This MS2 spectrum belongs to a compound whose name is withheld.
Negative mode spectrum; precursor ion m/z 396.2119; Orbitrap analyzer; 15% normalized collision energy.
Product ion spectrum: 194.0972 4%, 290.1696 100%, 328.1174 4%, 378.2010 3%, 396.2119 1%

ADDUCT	[M-H]-
FORMULA	C23H31N3OS
SMILES	CN(C)C1CCCCC1NC(=S)NC(c1ccccc1)C(O)c1ccccc1
